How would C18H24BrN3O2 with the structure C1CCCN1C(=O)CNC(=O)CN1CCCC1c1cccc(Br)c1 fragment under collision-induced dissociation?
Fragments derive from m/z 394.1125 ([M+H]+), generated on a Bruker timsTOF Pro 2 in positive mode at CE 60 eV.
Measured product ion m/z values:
#m/z (Th)	height
238.0237	0.14
208.9971	0.06
168.9658	0.25
142.0783	0.05
130.0781	1.00
129.0704	0.50
128.0632	0.06
127.0546	0.03
115.0548	0.14
68.0502	0.02
Collision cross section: 184.0
